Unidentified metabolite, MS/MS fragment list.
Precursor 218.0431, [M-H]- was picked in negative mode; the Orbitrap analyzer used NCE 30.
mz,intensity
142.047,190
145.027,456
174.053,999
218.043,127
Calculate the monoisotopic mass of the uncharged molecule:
219.0507
Which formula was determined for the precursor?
C9H7F3NO2-
What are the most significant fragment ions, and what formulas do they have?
174.053 C8H7F3N-; 145.027 C7H4F3-; 142.047 C7H6F2N-
Peak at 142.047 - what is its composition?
C7H6F2N-
What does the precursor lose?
CO2 (carbon dioxide) to 174.053
Neutral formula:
C9H8F3NO2
rdbe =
5
Substructures:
carboxylic acid, aniline nitrogen, benzene ring, trifluoromethyl
Which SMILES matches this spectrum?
O=C(O)CNc1cccc(C(F)(F)F)c1
